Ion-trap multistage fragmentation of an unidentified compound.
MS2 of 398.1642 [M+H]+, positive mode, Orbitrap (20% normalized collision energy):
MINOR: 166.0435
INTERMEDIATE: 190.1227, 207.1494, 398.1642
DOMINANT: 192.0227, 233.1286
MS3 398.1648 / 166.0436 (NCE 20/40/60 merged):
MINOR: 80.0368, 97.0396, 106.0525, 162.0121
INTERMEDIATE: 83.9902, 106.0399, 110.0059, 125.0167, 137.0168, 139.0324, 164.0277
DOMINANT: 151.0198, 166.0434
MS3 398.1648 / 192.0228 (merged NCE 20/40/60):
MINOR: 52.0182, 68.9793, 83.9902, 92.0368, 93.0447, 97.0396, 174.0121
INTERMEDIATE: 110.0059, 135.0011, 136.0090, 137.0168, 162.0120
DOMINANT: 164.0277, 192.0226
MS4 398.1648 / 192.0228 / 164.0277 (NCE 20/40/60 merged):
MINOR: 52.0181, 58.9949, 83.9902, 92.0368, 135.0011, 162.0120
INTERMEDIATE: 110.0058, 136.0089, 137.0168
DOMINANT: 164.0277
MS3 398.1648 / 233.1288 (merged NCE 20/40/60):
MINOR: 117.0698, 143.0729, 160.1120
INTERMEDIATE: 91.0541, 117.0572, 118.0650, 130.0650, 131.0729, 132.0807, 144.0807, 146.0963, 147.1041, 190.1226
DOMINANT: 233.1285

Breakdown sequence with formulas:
C20H24N5O2S+, minus C13H16N2O2 gives C7H8N3S+
C20H24N5O2S+, minus C12H18N2O gives C8H6N3OS+, minus CO gives C7H6N3S+
C20H24N5O2S+, minus C7H7N3S gives C13H17N2O2+
Question: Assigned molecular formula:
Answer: C20H23N5O2S
Question: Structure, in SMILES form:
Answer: CNc1c(C(=O)NCCc2ccccc2N2CCOCC2)sc2nccnc12
